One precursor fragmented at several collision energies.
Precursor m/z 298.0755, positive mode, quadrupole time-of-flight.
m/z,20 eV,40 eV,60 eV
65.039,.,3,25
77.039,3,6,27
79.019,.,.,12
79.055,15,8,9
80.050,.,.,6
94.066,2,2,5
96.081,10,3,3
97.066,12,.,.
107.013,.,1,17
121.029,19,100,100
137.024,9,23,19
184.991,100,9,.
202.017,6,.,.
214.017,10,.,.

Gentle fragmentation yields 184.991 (C7H5O4S+) as the main ion, while stronger fragmentation makes 121.029 (C7H5O2+) the main ion.
Give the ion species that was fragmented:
[M+H]+
MS2 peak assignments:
184.991 C7H5O4S+; 121.029 C7H5O2+; 107.013 C6H3O2+; 97.066 C6H9O+; 79.055 C6H7+; 79.019 C5H3O+; 77.039 C6H5+; 65.039 C5H5+
Molecular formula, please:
C13H15NO5S
Name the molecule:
[(1R,5S,6R)-3-(1,3-dioxaindane-5-sulfonyl)-3-azabicyclo[3.1.0]hexan-6-yl]methanol
Give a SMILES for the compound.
O=S(=O)(c1ccc2c(c1)OCO2)N1CC2C(CO)C2C1
